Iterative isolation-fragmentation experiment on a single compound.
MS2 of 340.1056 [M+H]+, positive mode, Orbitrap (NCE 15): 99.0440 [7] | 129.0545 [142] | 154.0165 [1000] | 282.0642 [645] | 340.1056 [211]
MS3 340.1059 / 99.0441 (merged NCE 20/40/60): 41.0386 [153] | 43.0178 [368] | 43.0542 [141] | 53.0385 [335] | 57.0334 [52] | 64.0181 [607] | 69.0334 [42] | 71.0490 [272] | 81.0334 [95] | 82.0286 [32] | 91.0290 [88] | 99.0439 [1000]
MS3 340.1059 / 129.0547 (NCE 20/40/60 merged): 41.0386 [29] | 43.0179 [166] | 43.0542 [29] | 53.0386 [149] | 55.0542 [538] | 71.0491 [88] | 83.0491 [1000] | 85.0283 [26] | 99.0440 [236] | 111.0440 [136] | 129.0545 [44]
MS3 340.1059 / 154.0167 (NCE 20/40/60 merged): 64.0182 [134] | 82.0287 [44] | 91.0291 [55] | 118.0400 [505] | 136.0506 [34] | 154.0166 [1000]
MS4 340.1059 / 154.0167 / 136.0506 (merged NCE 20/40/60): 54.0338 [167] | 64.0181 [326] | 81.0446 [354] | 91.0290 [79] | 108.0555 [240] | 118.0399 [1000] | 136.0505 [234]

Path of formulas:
C15H19ClN3O4+, minus C10H12ClN3O2 gives C5H7O2+
C15H19ClN3O4+, minus C9H10ClN3O gives C6H9O3+
C15H19ClN3O4+, minus C9H14O4 gives C6H5ClN3+
Formula: C15H18ClN3O4
Smiles: CC1(C)OC2C(n3ccc4c(Cl)ncnc43)OC(CO)C2(C)O1
